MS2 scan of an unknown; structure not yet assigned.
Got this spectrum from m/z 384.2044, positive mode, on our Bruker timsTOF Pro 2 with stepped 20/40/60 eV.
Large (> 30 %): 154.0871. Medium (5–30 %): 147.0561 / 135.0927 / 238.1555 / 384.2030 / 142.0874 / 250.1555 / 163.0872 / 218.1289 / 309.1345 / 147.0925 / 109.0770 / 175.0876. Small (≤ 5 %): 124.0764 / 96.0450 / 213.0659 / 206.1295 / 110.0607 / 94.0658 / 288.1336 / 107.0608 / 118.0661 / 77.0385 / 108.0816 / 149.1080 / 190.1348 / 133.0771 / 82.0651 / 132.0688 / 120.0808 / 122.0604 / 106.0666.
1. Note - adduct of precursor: [M+H]+
2. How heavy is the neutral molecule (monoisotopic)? 383.1957
3. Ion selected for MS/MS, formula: C20H26N5O3+
4. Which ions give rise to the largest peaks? 154.0871 C8H12NO2+; 147.0561 C8H7N2O+; 135.0927 C8H11N2+
5. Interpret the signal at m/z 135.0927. C8H11N2+
6. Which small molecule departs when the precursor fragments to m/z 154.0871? C12H14N4O
7. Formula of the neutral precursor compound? C20H25N5O3
8. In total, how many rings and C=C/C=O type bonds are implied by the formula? 11
9. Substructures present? lactam, methoxy, aniline nitrogen, benzene ring, pyrazole
10. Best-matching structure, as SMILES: COCCN1C(=O)CC(CNc2nc3ccccc3o2)C1c1cnn(C)c1C
